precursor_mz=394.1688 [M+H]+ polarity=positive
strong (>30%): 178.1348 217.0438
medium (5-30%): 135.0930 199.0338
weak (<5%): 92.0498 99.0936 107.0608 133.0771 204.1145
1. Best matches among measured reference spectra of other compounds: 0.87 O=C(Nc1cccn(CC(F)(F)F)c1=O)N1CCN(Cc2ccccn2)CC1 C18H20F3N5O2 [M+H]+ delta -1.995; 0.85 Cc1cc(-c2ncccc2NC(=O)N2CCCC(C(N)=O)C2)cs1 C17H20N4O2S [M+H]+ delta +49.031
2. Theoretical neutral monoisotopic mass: 393.1623
3. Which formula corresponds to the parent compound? C21H23N5OS
4. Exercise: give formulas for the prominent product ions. 217.0438 C11H9N2OS+, 199.0338 C11H7N2S+, 178.1348 C10H16N3+, 135.0930 C8H11N2+, 99.0936 C5H11N2+, 92.0498 C6H6N+
5. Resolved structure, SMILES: Cc1ccc(-c2ncccc2NC(=O)N2CCN(Cc3ccccn3)CC2)s1
6. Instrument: Bruker timsTOF Pro 2
7. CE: 40 eV
8. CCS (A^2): 182.5
